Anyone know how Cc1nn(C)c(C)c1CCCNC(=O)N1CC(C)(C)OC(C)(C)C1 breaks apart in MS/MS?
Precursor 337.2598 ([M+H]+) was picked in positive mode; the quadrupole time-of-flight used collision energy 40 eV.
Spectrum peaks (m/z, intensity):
strong (>30%): 126.1281 194.1294
medium (5-30%): 123.0922 151.1234 124.1126 109.1015 152.1077
weak (<5%): 82.0655 70.0658 73.0655 149.1078 168.1509 96.0811 98.0605
Ion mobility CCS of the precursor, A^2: 184.8
